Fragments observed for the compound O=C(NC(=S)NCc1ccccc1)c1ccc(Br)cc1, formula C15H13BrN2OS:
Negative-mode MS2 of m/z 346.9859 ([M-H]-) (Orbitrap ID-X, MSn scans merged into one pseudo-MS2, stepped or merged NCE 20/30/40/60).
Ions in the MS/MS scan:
intermediate, 5 to 30% | 78.919,57.975,288.003,346.985,312.998,214.917
dominant, over 30% | 197.955,41.998
